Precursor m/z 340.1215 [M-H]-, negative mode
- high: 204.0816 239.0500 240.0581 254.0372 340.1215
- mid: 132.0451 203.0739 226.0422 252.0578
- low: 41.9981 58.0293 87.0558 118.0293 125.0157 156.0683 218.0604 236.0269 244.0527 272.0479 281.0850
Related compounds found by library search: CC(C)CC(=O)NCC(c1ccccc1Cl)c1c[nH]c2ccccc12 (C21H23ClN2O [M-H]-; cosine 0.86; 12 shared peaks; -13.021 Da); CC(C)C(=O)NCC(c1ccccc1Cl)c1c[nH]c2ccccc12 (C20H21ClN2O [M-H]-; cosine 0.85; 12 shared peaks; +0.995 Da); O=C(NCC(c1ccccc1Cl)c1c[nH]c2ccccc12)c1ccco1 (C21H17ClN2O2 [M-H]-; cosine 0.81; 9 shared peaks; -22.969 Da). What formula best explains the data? C19H20ClN3O. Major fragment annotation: 240.0581 C15H11ClN-, 204.0816 C15H10N-, 203.0739 C15H9N-. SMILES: NC(=O)CCNCC(c1ccccc1Cl)c1c[nH]c2ccccc12. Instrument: Orbitrap ID-X, MSn scans merged into one pseudo-MS2. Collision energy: stepped or merged NCE 20/30/40/60.
